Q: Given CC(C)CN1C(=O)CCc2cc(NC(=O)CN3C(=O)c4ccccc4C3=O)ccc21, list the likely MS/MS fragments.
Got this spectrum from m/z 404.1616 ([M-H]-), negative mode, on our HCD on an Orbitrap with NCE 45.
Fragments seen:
Dominant (>30%) at m/z 160.0396,146.0240,132.0448.
Intermediate (5-30%) at m/z 243.1129,164.0345,133.0289.
Minor (<5%) at m/z 102.0343,41.9980.
